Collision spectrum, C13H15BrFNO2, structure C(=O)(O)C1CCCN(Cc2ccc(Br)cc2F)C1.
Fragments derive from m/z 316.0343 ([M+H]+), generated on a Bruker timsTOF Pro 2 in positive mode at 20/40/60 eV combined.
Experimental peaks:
**Intense, over 30%** 186.9559 [C7H5BrF+] 316.0348 [C13H16BrFNO2+]
**Moderate, 5 to 30%** 107.0298 [C7H4F+] 108.0376 [C7H5F+]
